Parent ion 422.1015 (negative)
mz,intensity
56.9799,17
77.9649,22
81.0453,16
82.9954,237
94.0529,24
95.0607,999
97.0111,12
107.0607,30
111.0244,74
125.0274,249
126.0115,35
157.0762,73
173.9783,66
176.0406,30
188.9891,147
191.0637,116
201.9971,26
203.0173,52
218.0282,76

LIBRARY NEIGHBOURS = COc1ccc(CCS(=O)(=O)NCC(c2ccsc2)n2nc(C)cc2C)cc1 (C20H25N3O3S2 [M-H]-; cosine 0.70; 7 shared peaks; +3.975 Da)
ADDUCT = [M-H]-
FORMULA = C19H22FN3O3S2
SMILES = CCOc1ccc(S(=O)(=O)NCC(c2ccsc2)n2nc(C)cc2C)cc1F
INSTRUMENT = Orbitrap ID-X
COLLISION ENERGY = NCE 60
